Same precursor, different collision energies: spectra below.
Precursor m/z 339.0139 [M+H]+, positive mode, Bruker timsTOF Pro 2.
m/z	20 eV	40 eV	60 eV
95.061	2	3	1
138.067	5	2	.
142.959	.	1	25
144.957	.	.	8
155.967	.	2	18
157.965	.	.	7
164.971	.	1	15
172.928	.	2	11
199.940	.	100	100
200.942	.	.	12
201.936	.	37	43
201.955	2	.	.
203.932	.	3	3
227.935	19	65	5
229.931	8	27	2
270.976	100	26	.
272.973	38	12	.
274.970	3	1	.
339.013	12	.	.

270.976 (C10H8ClN2OS2+) is most intense at low collision energy but is overtaken by 199.940 (C7H3ClNS2+) at high collision energy.
FRAGMENTS: 270.976 C10H8ClN2OS2+; 227.935 C8H3ClNOS2+; 199.940 C7H3ClNS2+; 164.971 C7H3NS2+
FORMULA: C13H11ClN4OS2
SMILES: O=C(NCCn1cccn1)c1cnc(-c2ccc(Cl)s2)s1
